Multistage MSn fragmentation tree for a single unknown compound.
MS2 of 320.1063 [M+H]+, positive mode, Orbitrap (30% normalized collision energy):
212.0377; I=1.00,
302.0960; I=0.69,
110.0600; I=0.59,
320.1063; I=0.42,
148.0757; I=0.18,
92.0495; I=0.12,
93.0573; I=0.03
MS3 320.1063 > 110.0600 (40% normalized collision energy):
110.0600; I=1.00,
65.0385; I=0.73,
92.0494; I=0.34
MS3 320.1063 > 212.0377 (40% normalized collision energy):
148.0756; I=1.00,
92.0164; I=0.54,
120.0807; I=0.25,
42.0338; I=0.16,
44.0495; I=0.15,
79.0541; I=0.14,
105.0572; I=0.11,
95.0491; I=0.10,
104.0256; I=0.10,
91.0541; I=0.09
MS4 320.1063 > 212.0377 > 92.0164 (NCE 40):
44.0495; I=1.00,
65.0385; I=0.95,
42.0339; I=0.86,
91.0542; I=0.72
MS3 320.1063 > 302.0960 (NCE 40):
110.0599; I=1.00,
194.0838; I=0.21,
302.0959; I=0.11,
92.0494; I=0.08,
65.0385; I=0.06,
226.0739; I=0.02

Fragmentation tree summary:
C15H18N3O3S+ -(C6H8N2)-> C9H10NO3S+ -(C7H4O2)-> C2H6NOS+
C15H18N3O3S+ -(H2O)-> C15H16N3O2S+
Q: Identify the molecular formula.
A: C15H17N3O3S
Q: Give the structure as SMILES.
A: CN(C)S(=O)(=O)c1ccc(C(=O)NCc2ccccn2)cc1
